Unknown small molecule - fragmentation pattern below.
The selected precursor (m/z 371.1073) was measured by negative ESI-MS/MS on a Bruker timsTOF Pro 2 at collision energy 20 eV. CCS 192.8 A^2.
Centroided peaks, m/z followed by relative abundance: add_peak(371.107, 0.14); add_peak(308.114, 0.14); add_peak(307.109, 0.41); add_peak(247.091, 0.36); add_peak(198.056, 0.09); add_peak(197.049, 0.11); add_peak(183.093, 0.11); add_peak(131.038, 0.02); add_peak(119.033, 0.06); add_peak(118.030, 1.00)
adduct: [M-H]-
formula: C19H20N2O4S
smiles: CS(=O)C1(CNC(=O)c2ccc(COc3ccccc3C#N)o2)CCC1
